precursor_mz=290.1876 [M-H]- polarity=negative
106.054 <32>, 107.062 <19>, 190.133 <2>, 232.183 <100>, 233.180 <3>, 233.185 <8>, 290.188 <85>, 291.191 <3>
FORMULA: C16H25N3O2
FRAGMENTS: 232.183 C14H22N3-, 107.062 C6H7N2-, 106.054 C6H6N2-
RDBE: 6
NAME: 2-hydroxy-N-(3-{[1-(propan-2-yl)piperidin-4-yl]amino}phenyl)acetamide
SMILES: CC(C)N1CCC(Nc2cccc(NC(=O)CO)c2)CC1
INSTRUMENT: Bruker timsTOF Pro 2
COLLISION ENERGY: stepped 20/40/60 eV
CCS: 183.3
